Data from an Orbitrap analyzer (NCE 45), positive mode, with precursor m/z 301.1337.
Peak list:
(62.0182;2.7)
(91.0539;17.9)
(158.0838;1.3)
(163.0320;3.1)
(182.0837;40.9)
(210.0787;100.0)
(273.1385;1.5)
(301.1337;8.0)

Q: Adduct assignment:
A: [M+H]+
Q: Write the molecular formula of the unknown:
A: C20H16N2O
Q: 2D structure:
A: c1ccc2[nH]c(-c3ccc(OCc4ccccc4)cc3)nc2c1
